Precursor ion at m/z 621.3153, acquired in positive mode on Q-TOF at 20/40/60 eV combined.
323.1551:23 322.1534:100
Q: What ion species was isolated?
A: [2M+Na]+
Q: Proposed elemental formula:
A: C17H21N3O2
Q: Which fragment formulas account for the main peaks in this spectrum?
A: 322.1534 C17H21N3NaO2+
